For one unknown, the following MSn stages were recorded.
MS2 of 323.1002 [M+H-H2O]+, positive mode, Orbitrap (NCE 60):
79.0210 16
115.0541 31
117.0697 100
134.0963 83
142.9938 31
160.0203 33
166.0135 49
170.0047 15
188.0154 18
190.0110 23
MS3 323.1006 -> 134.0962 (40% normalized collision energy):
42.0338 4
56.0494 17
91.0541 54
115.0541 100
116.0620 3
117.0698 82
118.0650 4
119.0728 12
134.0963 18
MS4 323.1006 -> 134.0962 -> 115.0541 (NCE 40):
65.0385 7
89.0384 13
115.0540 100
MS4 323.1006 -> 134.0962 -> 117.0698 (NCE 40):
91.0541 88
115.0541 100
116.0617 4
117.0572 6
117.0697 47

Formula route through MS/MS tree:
C16H14F3N2O2+ -(C7H2F3NO2)-> C9H12N+ -(H5N)-> C9H7+
C16H14F3N2O2+ -(C7H2F3NO2)-> C9H12N+ -(H3N)-> C9H9+
What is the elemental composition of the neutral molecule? C16H15F3N2O3. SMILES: CC(O)(CNC(=O)c1c[nH]c(=O)c(C(F)(F)F)c1)c1ccccc1.
